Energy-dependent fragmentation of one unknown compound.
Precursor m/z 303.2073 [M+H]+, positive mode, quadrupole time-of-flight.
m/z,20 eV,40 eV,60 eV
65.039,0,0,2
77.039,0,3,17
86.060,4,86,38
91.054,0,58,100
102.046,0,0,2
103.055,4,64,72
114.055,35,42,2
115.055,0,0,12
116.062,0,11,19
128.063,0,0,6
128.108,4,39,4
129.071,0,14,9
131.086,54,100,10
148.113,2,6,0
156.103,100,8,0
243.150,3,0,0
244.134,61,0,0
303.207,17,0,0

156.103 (C8H14NO2+) dominates at low energy and 91.054 (C7H7+) at high energy.
1. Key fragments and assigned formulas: 244.134 C15H18NO2+; 156.103 C8H14NO2+; 131.086 C10H11+; 129.071 C10H9+; 128.108 C7H14NO+; 116.062 C9H8+; 115.055 C9H7+; 114.055 C5H8NO2+
2. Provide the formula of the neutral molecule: C18H26N2O2
3. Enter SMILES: CC(C)NC(=O)CCCC(=O)NCC1(c2ccccc2)CC1
